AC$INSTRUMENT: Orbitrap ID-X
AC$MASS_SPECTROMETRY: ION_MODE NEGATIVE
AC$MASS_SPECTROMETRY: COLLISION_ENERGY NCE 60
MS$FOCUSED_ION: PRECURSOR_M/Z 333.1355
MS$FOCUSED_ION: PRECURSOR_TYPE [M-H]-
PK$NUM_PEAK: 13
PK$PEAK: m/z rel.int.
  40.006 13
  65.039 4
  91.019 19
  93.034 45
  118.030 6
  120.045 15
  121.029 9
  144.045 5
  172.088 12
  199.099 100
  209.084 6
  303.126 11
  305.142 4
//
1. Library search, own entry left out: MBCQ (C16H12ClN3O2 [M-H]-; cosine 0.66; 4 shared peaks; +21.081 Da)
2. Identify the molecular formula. C19H18N4O2
3. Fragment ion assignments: 199.099 C11H11N4-, 93.034 C6H5O-, 91.019 C6H3O-
4. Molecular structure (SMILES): Cc1ccc(-c2nnc(C)c(NCc3ccc4c(c3)OCO4)n2)cc1
5. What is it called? N-[(2H-1,3-BENZODIOXOL-5-YL)METHYL]-6-METHYL-3-(4-METHYLPHENYL)-1,2,4-TRIAZIN-5-AMINE
